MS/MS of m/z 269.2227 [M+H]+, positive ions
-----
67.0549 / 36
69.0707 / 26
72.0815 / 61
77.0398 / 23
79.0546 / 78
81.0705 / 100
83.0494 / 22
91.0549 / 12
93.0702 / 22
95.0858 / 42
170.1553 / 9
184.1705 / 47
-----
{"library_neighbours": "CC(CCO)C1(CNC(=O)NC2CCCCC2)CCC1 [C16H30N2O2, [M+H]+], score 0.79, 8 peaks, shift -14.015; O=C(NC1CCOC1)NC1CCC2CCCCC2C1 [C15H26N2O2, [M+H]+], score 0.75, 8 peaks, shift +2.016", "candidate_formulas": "C15H28N2O2 (+1.3 ppm), C8H25FN8O (+7.0 ppm)", "formula": "C15H28N2O2", "smiles": "C1(=O)C(C)N(CCCCC2CCOCC2)CCN1C", "instrument": "Bruker timsTOF Pro 2", "collision_energy": "60 eV", "ccs": "172.0"}
